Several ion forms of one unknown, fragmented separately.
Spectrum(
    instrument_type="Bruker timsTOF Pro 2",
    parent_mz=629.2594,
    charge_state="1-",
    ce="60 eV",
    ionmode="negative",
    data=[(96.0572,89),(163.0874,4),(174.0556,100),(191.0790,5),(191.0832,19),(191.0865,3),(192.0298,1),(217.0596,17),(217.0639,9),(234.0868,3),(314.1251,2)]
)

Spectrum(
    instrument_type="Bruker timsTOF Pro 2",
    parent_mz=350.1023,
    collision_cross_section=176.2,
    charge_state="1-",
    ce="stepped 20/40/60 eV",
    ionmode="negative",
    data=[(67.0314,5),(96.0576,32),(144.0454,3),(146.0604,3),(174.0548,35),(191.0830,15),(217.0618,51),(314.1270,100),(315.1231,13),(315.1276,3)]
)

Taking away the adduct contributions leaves 315.1333 from 629.2594 as [2M-H]-; 315.1329 from 350.1023 as [M+Cl]-.
Question: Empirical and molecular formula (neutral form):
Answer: C15H17N5O3
Question: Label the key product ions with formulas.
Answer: from the [2M-H]- precursor, 191.0832 C10H11N2O2-, 174.0556 C10H8NO2-, 163.0874 C9H11N2O-, 96.0572 C4H6N3-
Question: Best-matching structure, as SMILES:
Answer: CC(NC(=O)NCc1cc[nH]n1)c1ccc2c(c1)NC(=O)CO2
Question: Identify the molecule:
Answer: 1-[1-(3-oxo-3,4-dihydro-2H-1,4-benzoxazin-6-yl)ethyl]-3-[(1H-pyrazol-3-yl)methyl]urea
